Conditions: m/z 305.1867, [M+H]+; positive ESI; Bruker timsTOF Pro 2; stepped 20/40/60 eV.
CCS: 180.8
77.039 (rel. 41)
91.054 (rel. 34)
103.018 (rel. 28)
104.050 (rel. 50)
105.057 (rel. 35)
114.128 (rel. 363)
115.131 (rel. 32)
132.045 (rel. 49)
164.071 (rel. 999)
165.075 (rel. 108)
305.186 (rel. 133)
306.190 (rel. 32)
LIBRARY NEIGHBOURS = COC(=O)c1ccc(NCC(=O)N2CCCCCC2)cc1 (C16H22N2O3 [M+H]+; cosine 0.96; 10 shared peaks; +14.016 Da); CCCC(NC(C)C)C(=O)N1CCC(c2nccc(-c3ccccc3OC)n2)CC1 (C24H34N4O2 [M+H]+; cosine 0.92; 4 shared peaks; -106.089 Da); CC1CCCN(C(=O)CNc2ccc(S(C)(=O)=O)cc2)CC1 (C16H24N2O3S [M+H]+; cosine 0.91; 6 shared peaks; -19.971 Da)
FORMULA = C17H24N2O3
FRAGMENTS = 164.071 C9H10NO2+, 132.045 C8H6NO+, 114.128 C7H16N+, 104.050 C7H6N+, 77.039 C6H5+
GROUPS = ester, amide, methoxy, aniline nitrogen, benzene ring, piperidine
SMILES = COC(=O)c1ccc(NCC(=O)N2CC(C)CC(C)C2)cc1
NAME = methyl 4-{[2-(3,5-dimethylpiperidin-1-yl)-2-oxoethyl]amino}benzoate
